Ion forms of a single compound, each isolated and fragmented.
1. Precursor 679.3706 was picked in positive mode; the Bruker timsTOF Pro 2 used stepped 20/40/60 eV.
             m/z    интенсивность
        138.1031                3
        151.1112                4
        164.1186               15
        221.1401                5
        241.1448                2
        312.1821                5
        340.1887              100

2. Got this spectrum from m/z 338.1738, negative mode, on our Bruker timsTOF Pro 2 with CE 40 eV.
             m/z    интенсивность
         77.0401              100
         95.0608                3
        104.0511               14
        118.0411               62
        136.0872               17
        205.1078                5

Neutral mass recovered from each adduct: 339.1817 from 679.3706 as [2M+H]+, 339.1811 from 338.1738 as [M-H]-.
Which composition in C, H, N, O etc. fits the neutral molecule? C17H21N7O
Which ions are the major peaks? from the [2M+H]+ precursor, 340.1887 C17H22N7O+; 221.1401 C11H17N4O+; 164.1186 C9H14N3+; 138.1031 C7H12N3+
Output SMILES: CC(NC(=O)Cn1nnc2ccccc21)c1nnc2n1CCCCC2
